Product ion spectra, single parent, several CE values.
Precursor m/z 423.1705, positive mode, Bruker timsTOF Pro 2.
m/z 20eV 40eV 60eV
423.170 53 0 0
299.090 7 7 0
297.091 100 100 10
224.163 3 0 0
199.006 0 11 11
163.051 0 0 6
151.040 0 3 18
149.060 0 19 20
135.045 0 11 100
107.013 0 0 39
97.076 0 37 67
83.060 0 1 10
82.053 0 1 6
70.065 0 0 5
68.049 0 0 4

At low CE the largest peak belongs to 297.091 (C13H17N2O4S+); by high CE, 135.045 (C8H7O2+) is largest.
adduct: [M+H]+
fragments: 297.091 C13H17N2O4S+, 199.006 C8H7O4S+, 135.045 C8H7O2+, 107.013 C6H3O2+, 97.076 C5H9N2+, 83.060 C4H7N2+
formula: C19H26N4O5S
smiles: c1(C(C)(C)C)nc(CN2CCN(S(=O)(=O)c3ccc4c(c3)OCCO4)CC2)no1
